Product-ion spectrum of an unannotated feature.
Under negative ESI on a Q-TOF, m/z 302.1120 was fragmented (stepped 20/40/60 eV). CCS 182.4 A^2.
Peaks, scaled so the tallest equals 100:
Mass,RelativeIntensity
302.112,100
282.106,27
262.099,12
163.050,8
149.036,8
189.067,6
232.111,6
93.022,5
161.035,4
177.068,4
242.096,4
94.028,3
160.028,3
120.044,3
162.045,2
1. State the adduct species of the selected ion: [M-H]-
2. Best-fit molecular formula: C13H16F3N3O2
3. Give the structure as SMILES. O=C(c1cncc(O)c1)N1CCCN(CC(F)(F)F)CC1
